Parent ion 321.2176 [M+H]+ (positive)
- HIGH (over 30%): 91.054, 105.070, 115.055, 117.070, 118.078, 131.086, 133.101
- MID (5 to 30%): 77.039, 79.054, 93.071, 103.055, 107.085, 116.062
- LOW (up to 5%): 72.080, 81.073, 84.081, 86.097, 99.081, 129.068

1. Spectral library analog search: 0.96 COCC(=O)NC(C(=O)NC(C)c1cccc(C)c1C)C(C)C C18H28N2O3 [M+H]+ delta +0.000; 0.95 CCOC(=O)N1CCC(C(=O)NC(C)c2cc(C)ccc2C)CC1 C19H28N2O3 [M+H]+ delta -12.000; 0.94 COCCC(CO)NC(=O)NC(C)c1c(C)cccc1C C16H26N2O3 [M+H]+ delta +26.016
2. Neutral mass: 320.2100
3. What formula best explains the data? C18H28N2O3
4. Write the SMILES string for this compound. COCC(=O)NC(C(=O)NC(C)c1cc(C)ccc1C)C(C)C
5. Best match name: (2S)-N-[1-(2,5-dimethylphenyl)ethyl]-2-(2-methoxyacetamido)-3-methylbutanamide
6. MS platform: Bruker timsTOF Pro 2
7. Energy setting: 60 eV
8. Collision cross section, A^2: 182.1
